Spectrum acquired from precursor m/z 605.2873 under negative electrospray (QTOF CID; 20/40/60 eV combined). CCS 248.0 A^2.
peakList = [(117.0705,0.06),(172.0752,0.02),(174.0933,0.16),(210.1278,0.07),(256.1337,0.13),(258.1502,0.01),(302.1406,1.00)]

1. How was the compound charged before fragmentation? [2M-H]-
2. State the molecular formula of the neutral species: C17H21NO4
3. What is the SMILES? O=C(O)CN(C(=O)c1ccc2c(c1)CCC2)C1CCOCC1
4. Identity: 2-[1-(2,3-dihydro-1H-inden-5-yl)-N-(oxan-4-yl)formamido]acetic acid
